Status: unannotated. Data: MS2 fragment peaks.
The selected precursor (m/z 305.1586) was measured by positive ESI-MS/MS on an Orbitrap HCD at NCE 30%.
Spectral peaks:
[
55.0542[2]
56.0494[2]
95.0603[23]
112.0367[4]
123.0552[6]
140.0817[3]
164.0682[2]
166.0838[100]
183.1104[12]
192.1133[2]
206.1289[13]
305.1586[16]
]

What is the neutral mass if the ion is [M+H]+? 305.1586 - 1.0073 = 304.1513 Da.
Mass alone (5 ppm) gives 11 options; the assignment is C13H19F3N4O, error +0.7 ppm, RDBE 5.
Identify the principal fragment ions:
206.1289 C11H16N3O+, loss of C2H4F3N
183.1104 C7H14F3N2+, loss of C6H6N2O
166.0838 C7H11F3N+, loss of C6H9N3O
123.0552 C6H7N2O+, loss of C7H13F3N2
112.0367 C3H5F3N+, loss of C10H15N3O
95.0603 C5H7N2+, loss of C8H13F3N2O
Fragment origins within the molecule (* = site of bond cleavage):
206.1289 *CCC(CC*)NC(=O)Cc1cnn(C)c1
183.1104 *NC1CCN(CC(F)(F)F)CC1
166.0838 *C1CCN(CC(F)(F)F)CC1
123.0552 *C(=O)Cc1cnn(C)c1
Taken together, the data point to Cn1cc(CC(=O)NC2CCN(CC(F)(F)F)CC2)cn1 (C13H19F3N4O).
